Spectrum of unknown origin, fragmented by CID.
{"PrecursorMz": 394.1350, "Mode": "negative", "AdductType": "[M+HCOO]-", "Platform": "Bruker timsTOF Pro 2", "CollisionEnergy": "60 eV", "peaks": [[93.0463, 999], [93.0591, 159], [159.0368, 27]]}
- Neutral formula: C16H20FN5OS
- Anyone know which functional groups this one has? tertiary amine; urea; pyridine; pyrrolidine; thiazole
- What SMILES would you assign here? C1(F)CC(CNC(=O)Nc2cccnc2)N(Cc2csc(C)n2)C1
